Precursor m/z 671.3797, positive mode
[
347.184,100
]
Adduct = [2M+Na]+
Formula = C19H24N4O
Instrument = Bruker timsTOF Pro 2
Collision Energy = 40 eV
Ccs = 278.6
